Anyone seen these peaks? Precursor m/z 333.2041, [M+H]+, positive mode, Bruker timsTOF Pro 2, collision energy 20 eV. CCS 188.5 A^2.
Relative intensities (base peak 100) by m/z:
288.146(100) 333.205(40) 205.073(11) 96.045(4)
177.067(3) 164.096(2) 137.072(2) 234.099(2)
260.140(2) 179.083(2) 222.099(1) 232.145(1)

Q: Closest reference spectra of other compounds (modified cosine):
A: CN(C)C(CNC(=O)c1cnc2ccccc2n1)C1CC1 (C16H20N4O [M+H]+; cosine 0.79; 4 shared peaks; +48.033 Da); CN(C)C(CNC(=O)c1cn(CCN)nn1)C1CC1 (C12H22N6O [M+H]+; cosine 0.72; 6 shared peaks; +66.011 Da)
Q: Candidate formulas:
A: C21H29FS (-1.7 ppm), C16H24N6O2 (+2.3 ppm), C21H26F2O (+5.0 ppm), C24H25F (+8.4 ppm); 28 CHNOPSFCl formulas within 10 ppm
Q: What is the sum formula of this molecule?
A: C16H24N6O2
Q: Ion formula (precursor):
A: C16H25N6O2+
Q: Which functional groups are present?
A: amide, tertiary amine
Q: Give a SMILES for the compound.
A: Cc1cc(Cn2nnc(C(=O)NCC(C3CC3)N(C)C)c2C)on1
